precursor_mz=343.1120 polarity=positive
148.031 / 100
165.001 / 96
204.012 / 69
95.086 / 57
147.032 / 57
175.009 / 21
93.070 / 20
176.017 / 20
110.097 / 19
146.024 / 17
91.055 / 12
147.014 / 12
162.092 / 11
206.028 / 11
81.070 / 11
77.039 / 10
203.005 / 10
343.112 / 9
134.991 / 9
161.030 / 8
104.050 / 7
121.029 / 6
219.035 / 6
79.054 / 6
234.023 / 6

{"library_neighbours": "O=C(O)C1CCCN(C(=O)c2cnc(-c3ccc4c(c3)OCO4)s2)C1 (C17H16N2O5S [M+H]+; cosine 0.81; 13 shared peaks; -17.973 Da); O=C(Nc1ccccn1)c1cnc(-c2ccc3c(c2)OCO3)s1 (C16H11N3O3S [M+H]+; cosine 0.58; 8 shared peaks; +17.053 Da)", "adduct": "[M+H]+", "neutral_mass": "342.1038", "formula": "C18H18N2O3S", "precursor_ion": "C18H19N2O3S+", "fragments": "204.012 C10H6NO2S+; 176.017 C9H6NOS+; 175.009 C9H5NOS+; 147.014 C8H5NS+; 110.097 C7H12N+; 95.086 C7H11+; 93.070 C7H9+; 91.055 C7H7+", "diagnostic_ions": "77.039 = phenyl", "smiles": "O=C(c1cnc(-c2ccc3c(c2)OCO3)s1)N1CC2CCCC2C1", "instrument": "Bruker timsTOF Pro 2", "collision_energy": "60 eV", "ccs": "184.5"}
